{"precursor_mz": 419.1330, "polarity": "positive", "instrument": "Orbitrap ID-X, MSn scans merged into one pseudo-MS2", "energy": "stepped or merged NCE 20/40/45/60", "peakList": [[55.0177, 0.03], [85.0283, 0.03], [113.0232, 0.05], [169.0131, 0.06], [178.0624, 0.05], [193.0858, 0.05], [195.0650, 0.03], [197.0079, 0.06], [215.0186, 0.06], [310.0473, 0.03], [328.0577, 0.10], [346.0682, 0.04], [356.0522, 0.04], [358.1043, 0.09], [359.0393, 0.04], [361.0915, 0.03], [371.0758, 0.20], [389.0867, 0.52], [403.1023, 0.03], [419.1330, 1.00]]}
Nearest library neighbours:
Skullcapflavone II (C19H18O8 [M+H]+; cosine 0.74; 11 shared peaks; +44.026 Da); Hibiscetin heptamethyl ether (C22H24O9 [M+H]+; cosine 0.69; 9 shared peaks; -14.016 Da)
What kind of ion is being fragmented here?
[M+H]+
So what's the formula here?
C21H22O9
Elemental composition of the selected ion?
C21H23O9+
Classification:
Phenylpropanoids and polyketides / Flavonoids
SMILES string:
COc1cc(-c2cc(=O)c3c(O)c(OC)c(OC)c(OC)c3o2)cc(OC)c1OC
Proper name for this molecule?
Gardenin A
